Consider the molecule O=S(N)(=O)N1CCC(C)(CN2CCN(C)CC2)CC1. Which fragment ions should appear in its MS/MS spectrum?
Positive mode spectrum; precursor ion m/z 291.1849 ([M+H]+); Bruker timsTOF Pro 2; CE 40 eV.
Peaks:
83.086 | 20; 84.082 | 29; 101.108 | 58; 110.097 | 81; 112.113 | 999; 123.023 | 52; 163.054 | 25; 174.059 | 30; 191.085 | 261; 212.213 | 28
